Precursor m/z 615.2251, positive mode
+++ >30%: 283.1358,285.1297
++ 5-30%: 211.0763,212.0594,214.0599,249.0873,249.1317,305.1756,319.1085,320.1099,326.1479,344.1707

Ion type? [2M+Na]+
Neutral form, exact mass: 296.1195
Anyone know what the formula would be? C14H20N2O3S
What's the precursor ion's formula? C28H40N4NaO6S2+
Number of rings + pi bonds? 6
Predicted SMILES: Cc1cc(C)c(S(N)(=O)=O)cc1C(=O)NCC1CCC1
Which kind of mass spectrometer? Bruker timsTOF Pro 2
CE: 40 eV
